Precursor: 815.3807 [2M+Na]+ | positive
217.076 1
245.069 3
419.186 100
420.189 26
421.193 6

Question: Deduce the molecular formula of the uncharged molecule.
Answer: C22H25FN4O2
Question: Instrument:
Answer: Bruker timsTOF Pro 2
Question: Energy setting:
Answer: 60 eV
Question: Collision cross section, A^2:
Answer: 276.3
